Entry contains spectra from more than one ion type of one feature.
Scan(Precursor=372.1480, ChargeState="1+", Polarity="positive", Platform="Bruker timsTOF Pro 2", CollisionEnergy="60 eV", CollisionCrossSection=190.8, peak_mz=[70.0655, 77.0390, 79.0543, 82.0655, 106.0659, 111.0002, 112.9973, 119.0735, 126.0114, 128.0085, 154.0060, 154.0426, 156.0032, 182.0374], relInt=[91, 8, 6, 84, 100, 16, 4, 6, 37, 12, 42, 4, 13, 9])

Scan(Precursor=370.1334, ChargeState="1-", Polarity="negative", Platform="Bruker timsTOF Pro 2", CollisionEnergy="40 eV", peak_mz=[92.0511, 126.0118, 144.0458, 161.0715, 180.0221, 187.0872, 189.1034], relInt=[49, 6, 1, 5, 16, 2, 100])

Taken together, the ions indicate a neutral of 371.1407 from 372.1480 as [M+H]+, 371.1407 from 370.1334 as [M-H]-.
{"formula": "C20H22ClN3O2", "fragments": "from the [M+H]+ precursor, 154.0060 C7H5ClNO+; 126.0114 C6H5ClN+; 106.0659 C7H8N+; 82.0655 C5H8N+; 70.0655 C4H8N+", "smiles": "O=C(CCN1CCCC1C(=O)Nc1ccccc1)Nc1cccc(Cl)c1"}
